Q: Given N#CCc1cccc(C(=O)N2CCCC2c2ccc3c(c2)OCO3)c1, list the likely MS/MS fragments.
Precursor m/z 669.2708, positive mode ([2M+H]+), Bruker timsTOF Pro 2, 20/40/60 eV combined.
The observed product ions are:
ProductMz  norm. int. (%)  annotation
117.071  9  C9H9+
144.045  60  C9H6NO+
145.066  4  C10H9O+
175.076  26  C11H11O2+
213.103  44  C13H13N2O+
335.139  100  C20H19N2O3+
Ion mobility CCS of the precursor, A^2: 245.7
